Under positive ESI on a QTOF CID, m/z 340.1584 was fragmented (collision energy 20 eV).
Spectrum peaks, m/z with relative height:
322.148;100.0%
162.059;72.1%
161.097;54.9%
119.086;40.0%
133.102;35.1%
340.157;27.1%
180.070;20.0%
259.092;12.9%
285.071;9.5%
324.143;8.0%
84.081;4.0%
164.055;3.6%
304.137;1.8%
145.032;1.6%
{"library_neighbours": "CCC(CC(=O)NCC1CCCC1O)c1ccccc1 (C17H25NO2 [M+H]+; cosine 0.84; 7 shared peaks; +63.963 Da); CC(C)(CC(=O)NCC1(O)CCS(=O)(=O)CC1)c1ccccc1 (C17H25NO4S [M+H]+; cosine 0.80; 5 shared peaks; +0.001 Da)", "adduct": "[M+H]+", "neutral_mass": "339.1504", "formula": "C17H25NO4S", "fragments": "322.148 C17H24NO3S+, 162.059 C6H12NO2S+, 161.097 C11H13O+, 133.102 C10H13+, 119.086 C9H11+", "smiles": "CCc1ccc(CCC(=O)NCC2(O)CCS(=O)(=O)CC2)cc1"}
